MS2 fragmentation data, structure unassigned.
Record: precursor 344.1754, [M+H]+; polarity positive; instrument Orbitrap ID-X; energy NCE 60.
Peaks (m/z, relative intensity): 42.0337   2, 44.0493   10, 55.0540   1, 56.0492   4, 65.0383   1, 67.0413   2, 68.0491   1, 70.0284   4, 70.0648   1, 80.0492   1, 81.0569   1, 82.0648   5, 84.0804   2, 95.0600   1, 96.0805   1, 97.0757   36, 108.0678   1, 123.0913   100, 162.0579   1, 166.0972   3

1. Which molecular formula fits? C14H25N5O3S
2. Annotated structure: Cc1c(C(C)NC(=O)NC2CCN(S(C)(=O)=O)CC2)cnn1C
